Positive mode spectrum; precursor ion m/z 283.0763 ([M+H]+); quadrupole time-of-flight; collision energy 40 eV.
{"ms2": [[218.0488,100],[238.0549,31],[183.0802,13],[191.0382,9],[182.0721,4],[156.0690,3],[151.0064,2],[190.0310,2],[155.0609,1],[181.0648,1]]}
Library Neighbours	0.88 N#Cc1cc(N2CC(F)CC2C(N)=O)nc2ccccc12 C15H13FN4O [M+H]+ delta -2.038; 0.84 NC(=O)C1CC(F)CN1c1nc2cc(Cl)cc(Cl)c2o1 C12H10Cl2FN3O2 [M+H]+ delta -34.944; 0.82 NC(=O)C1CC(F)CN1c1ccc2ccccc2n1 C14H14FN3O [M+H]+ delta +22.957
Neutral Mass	282.0684
Formula	C12H12ClFN4O
Fragments	238.0549 C11H10ClFN3+
Groups	amide, nitrile, pyridine, pyrrolidine, aryl chloride
Smiles	FC1CC(C(N)=O)N(c2ncc(Cl)c(C)c2C#N)C1
